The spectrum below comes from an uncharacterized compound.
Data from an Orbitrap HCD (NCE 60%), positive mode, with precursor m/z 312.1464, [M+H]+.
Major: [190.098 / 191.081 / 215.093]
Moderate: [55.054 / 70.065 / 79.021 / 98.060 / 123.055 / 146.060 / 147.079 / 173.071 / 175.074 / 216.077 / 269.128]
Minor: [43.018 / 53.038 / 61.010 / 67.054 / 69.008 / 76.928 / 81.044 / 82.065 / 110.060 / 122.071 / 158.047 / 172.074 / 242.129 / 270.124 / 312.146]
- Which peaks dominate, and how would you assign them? 190.098 C10H12N3O+; 173.071 C10H9N2O+; 123.055 C6H7N2O+
- How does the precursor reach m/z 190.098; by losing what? C6H6N2O
- Give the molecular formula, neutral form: C16H17N5O2
- Which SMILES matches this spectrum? COc1ccc2c(C)nc(Nc3nc(=O)c(C)c(C)[nH]3)nc2c1
